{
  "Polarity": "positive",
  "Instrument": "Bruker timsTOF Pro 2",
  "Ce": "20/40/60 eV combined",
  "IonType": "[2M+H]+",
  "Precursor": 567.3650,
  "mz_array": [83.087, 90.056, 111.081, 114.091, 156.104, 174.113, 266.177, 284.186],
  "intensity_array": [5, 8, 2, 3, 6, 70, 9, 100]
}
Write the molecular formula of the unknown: C15H25NO4
Functional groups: carboxylic acid, amide
Identify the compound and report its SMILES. O=C(O)CCN(C(=O)CC1CCCC1)C1CCOCC1
